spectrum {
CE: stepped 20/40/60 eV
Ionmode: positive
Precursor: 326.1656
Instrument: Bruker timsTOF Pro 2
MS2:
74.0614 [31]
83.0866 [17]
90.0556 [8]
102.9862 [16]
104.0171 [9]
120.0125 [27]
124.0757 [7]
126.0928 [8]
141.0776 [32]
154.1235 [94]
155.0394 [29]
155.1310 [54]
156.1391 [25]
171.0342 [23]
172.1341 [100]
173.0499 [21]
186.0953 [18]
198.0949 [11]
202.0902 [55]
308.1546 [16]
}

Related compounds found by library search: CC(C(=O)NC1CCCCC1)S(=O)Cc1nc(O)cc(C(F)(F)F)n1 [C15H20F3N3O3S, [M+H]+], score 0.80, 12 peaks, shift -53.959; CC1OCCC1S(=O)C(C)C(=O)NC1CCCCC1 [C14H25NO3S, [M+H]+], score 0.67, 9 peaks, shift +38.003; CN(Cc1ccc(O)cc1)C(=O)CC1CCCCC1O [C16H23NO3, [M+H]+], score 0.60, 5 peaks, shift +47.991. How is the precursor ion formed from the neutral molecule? [M+H]+. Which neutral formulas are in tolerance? C14H23N5O2S (+3.3 ppm), C13H25ClFN3O3 (+4.5 ppm), C16H21F2N3O2 (-5.7 ppm), C19H23N3S (-9.1 ppm); 30 CHNOPSFCl formulas within 10 ppm. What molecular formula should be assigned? C14H23N5O2S. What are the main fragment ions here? 202.0902 C9H16NO2S+; 154.1235 C9H16NO+; 74.0614 C3H8NO+. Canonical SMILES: CC(C(=O)NC1CCCCC1)S(=O)Cc1nnnn1C1CC1.
